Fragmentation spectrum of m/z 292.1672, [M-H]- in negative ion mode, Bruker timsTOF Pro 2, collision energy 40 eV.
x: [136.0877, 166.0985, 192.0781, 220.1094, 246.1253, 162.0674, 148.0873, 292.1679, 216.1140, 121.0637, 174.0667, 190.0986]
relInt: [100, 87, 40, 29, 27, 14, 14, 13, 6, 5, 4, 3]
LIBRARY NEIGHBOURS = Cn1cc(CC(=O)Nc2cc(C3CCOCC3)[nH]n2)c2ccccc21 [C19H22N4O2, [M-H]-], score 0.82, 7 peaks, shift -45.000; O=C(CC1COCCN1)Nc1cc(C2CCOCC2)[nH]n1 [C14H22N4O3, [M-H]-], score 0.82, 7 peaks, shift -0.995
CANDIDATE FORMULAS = C15H23N3O3 (+1.8 ppm), C9H24N7O2P (+5.3 ppm), C13H20FN7 (-6.6 ppm), C8H20FN9O2 (+7.1 ppm), C15H23F4N (-7.5 ppm); 13 CHNOPSFCl formulas within 10 ppm
FORMULA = C15H23N3O3
NEUTRAL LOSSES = C2H6O (ethanol) to 246.1253
SMILES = CCOC1CC(C(=O)Nc2cc(C3CCOCC3)[nH]n2)C1
